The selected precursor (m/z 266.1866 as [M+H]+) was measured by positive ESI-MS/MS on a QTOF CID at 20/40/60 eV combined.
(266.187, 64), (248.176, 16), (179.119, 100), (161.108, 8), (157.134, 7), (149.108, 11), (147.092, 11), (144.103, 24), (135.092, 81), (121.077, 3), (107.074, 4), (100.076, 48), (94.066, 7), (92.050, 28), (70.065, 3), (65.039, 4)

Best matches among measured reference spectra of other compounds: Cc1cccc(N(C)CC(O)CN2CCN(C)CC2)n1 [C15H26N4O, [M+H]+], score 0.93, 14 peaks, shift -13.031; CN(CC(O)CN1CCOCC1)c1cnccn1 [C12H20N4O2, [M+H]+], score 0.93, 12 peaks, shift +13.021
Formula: C14H23N3O2
Write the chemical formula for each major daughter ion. 179.119 C10H15N2O+, 144.103 C7H14NO2+, 135.092 C8H11N2+, 100.076 C5H10NO+, 92.050 C6H6N+
Diagnostic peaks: 100.076 = methylene-morpholinium
How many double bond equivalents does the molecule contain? 5
Structure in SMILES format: Cc1cccc(N(C)CC(O)CN2CCOCC2)n1
